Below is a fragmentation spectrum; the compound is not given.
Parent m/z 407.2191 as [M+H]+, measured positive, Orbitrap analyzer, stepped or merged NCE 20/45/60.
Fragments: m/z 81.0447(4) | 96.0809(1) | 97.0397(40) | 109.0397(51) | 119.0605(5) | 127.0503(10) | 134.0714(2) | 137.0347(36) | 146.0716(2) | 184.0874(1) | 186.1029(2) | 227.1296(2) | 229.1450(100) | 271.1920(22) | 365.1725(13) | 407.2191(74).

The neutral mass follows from [M+H]+ as 407.2191 - 1.0073 = 406.2118 Da.
Mass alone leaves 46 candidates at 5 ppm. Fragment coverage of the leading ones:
C13H28FN10O2P 0.0 ppm, 66%
C22H26N6O2 +0.2 ppm, 100%
C19H27FN6O3 -2.6 ppm, 95%
C20H31N4O3P -3.8 ppm, 95%
C21H31ClN4O2 -4.3 ppm, 95%
The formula C22H26N6O2 best accounts for the observed fragments, at +0.2 ppm and RDBE 13.
Main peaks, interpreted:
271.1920 C16H23N4+, loss of C6H4N2O2
229.1450 C13H17N4+, loss of C9H10N2O2
137.0347 C6H5N2O2+, loss of C16H22N4
109.0397 C5H5N2O+, loss of C17H22N4O
97.0397 C4H5N2O+, loss of C18H22N4O
Which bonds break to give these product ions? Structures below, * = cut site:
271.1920 *N1CC2CN(c3nc4ccccc4n3C(C)C)CC2C1
229.1450 *N1CC2CN(c3nc4ccccc4n3*)CC2C1
137.0347 *C(=O)Cn1ncccc1=O
109.0397 *Cn1ncccc1=O
The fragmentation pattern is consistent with CC(C)n1c(N2CC3CN(C(=O)Cn4ncccc4=O)CC3C2)nc2ccccc21, formula C22H26N6O2.
